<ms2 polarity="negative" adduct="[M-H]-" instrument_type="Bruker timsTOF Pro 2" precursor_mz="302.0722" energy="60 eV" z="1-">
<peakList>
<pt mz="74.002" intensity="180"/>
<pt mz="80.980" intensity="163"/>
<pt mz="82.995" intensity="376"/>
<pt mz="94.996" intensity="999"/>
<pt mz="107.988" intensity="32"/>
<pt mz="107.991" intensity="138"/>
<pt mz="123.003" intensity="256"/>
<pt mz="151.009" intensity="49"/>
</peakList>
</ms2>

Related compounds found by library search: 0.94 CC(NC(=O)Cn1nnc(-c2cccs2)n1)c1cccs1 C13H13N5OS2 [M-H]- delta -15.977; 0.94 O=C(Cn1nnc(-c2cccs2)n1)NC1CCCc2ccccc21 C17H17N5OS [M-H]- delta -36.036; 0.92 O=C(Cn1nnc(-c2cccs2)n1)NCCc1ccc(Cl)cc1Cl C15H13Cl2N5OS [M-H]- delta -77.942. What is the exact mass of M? 303.0790. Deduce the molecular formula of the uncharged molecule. C13H13N5O2S. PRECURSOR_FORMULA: C13H12N5O2S-. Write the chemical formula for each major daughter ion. 151.009 C5H3N4S-; 82.995 C4H3S-; 80.980 C4HS-; 74.002 C5N-. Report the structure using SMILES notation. CC(NC(=O)Cn1nnc(-c2cccs2)n1)c1ccco1.
